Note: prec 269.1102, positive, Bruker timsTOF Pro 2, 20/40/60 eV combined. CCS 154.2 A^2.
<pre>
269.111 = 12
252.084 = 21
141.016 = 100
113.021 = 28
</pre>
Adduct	[M+H]+
Candidate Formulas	C6H14F2N8S (-0.4 ppm), C8H12N8O3 (-1.2 ppm), C13H14F2N2O2 (+2.2 ppm), C12H19ClF2O2 (-4.6 ppm), C10H21ClN2O2S (+6.3 ppm); 20 CHNOPSFCl formulas within 10 ppm
Formula	C13H14F2N2O2
Fragments	252.084 C13H12F2NO2+, 141.016 C7H3F2O+, 113.021 C6H3F2+
Neutral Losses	H3N (ammonia) to 252.084
Rdbe	7
Smiles	c1(C(=O)N2CC(C)C(C(N)=O)C2)ccc(F)cc1F
